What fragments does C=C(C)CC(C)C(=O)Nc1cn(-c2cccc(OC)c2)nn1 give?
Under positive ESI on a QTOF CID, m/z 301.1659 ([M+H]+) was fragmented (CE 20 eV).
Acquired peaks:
- above 30% of base peak: 163.087 / 301.167
- 5-30%: 83.087 / 146.061 / 164.085 / 189.067 / 191.091
- below 5%: 132.069 / 136.077 / 162.081 / 201.078 / 217.073 / 217.098 / 255.150 / 283.156
CCS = 176.1
